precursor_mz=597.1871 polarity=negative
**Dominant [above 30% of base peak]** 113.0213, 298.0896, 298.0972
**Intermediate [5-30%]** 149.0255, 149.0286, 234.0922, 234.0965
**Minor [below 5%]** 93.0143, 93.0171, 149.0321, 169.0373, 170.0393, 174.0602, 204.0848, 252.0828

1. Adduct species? [2M-H]-
2. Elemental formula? C14H15F2NO4
3. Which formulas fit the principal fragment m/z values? 298.0896 C14H14F2NO4-, 149.0286 C8H4FNO-, 113.0213 C6H3F2-
4. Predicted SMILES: O=C(O)CN(C(=O)c1cc(F)ccc1F)C1CCOCC1
5. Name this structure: 2-[1-(2,5-difluorophenyl)-N-(oxan-4-yl)formamido]acetic acid
6. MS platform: Bruker timsTOF Pro 2
7. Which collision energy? 20/40/60 eV combined
8. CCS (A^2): 231.7
